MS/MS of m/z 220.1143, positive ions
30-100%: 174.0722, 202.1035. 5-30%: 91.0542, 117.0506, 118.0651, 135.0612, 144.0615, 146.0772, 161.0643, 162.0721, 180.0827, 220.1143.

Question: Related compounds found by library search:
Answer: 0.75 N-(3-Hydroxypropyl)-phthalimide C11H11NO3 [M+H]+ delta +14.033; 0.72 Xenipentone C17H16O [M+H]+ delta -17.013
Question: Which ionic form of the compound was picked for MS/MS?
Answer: [M+H-H2O]+
Question: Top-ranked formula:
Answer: C11H16BNO4
Question: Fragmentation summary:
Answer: 202.1035 C11H13BNO2+; 180.0827 C8H11BNO3+; 174.0722 C9H9BNO2+; 162.0721 C8H9BNO2+; 91.0542 C7H7+
Question: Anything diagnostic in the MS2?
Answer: 91.0542 = benzyl/tropylium
Question: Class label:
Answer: Phenol ethers
Question: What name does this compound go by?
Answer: Epetraborole
Question: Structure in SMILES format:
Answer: NCC1OB(O)c2c(OCCCO)cccc21
Question: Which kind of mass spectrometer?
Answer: Orbitrap ID-X, MSn scans merged into one pseudo-MS2
Question: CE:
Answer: merged NCE 20/30/40/60
